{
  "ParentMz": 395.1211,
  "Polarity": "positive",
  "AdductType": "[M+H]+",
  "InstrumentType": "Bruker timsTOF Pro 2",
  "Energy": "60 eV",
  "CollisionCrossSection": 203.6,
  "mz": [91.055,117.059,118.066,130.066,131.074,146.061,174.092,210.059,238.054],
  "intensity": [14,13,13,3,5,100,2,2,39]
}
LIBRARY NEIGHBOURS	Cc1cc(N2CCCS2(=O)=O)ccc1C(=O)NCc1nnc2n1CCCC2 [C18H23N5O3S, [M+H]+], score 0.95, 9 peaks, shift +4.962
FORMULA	C17H22N4O3S2
FRAGMENTS	238.054 C11H12NO3S+, 146.061 C9H8NO+, 118.066 C8H8N+, 117.059 C8H7N+, 91.055 C7H7+
SMILES	Cc1cc(N2CCCS2(=O)=O)ccc1C(=O)Nc1nnc(C(C)(C)C)s1
